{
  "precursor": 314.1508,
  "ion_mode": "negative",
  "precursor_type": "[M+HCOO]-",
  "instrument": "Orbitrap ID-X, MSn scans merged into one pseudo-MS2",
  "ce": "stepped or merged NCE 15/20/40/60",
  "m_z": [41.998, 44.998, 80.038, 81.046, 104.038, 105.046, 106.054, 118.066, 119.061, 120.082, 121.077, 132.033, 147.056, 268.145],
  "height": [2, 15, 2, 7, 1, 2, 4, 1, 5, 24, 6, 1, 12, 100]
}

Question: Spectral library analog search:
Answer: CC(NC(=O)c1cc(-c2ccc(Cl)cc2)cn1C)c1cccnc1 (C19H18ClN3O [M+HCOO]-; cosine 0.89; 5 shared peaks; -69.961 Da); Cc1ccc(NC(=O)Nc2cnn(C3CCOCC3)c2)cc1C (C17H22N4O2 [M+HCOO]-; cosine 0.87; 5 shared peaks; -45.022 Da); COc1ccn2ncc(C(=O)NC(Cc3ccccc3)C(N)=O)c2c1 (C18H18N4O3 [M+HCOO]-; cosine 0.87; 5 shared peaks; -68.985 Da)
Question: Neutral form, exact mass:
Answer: 269.1528
Question: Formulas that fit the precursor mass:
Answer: C16H19N3O (-0.8 ppm), C8H23N5O3S (+1.6 ppm), C8H21ClFN7 (-1.9 ppm), C9H16FN9 (+4.9 ppm); 5 CHNOPSFCl formulas within 5 ppm
Question: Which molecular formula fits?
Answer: C16H19N3O
Question: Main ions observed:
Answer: 268.145 C16H18N3O-, 147.056 C8H7N2O-, 121.077 C7H9N2-, 120.082 C8H10N-, 81.046 C4H5N2-
Question: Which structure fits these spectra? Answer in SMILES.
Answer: Cc1ccc(NC(=O)C2CC2c2cncn2C)cc1C
